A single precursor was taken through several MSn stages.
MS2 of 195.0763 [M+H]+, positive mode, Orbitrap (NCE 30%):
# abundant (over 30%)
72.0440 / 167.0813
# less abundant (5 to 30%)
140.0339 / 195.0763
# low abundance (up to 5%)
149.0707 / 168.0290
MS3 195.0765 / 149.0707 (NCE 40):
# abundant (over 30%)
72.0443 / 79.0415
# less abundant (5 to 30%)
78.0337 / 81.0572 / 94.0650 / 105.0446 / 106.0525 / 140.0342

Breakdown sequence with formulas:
C9H11N2O3+, minus CH2O2 gives C8H9N2O+
Question: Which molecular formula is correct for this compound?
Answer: C9H10N2O3
Question: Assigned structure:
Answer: CN(C)C(=O)c1ccc(C(=O)O)nc1
